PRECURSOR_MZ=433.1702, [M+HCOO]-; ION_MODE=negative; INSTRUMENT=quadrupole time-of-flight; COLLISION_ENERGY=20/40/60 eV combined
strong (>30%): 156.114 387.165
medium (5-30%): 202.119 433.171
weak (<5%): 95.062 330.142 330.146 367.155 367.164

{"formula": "C17H23F3N4O3", "rdbe": "7", "smiles": "CNC(=O)NC1CCN(C(=O)NCc2ccc(OC)cc2C(F)(F)F)CC1"}
